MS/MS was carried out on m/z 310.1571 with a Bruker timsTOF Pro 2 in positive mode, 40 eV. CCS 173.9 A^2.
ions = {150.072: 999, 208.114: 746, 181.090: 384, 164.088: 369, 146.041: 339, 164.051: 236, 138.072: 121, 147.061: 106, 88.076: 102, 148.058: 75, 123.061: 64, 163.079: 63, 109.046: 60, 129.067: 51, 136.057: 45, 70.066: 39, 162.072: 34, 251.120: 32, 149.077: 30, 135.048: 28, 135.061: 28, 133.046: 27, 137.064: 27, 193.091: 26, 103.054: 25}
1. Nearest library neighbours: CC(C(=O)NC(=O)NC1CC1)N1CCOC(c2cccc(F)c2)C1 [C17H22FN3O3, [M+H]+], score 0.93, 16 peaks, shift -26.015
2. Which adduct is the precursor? [M+H]+
3. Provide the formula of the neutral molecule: C15H20FN3O3
4. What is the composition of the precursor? C15H21FN3O3+
5. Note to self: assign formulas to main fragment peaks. 208.114 C12H15FNO+; 181.090 C10H12FNO+; 150.072 C9H9FN+
6. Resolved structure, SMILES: CNC(=O)NC(=O)C(C)N1CCOC(c2cccc(F)c2)C1
